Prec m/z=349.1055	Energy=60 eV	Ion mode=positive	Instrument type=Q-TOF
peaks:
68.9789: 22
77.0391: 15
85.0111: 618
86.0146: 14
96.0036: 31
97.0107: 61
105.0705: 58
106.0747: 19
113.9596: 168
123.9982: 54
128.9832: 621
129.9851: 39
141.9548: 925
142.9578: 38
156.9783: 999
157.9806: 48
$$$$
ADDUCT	[M+H]+
NEUTRAL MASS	348.0966
PRECURSOR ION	C17H21N2O2S2+
FORMULA	C17H20N2O2S2
GROUPS	amide, thioether, benzene ring, thiophene
NAME	N-[3-(2,2-dimethylpropanamido)phenyl]-3-(methylsulfanyl)thiophene-2-carboxamide
SMILES	CSc1ccsc1C(=O)Nc1cccc(NC(=O)C(C)(C)C)c1
